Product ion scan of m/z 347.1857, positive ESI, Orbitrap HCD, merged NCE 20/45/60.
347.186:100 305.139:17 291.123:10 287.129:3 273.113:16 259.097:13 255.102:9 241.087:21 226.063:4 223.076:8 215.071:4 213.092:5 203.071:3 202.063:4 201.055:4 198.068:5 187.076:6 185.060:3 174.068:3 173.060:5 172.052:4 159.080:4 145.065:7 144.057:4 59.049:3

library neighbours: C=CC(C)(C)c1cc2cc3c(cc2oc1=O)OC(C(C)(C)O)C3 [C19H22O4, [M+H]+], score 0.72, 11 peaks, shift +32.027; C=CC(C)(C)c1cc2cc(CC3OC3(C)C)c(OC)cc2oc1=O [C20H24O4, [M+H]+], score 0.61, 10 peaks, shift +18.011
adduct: [M+H]+
formula: C20H26O5
precursor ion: C20H27O5+
fragments: 305.139 C17H21O5+; 273.113 C16H17O4+; 259.097 C15H15O4+; 255.102 C16H15O3+; 241.087 C15H13O3+; 223.076 C15H11O2+; 187.076 C12H11O2+; 145.065 C10H9O+
class: Phenylpropanoids and polyketides > Coumarins and derivatives
smiles: C=CC(C)(C)c1cc2cc(CC(O)C(C)(C)O)c(OC)cc2oc1=O
name: Swietenocoumarin I
